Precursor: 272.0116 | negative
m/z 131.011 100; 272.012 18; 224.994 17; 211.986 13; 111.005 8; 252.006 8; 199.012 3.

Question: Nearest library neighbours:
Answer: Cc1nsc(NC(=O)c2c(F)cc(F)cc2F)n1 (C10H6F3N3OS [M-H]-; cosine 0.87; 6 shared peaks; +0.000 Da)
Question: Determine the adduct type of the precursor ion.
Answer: [M-H]-
Question: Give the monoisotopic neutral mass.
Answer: 273.0184
Question: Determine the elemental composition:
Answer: C10H6F3N3OS
Question: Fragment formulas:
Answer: 252.006 C10H4F2N3OS-; 224.994 C9H3F2N2OS-; 131.011 C6H2F3-; 111.005 C6HF2-
Question: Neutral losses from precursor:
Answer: FH (hydrogen fluoride) to 252.006
Question: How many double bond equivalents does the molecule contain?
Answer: 8
Question: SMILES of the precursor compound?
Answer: Cc1nsc(NC(=O)c2c(F)ccc(F)c2F)n1
Question: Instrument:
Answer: Bruker timsTOF Pro 2
Question: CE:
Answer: 20 eV
Question: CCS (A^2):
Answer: 152.8
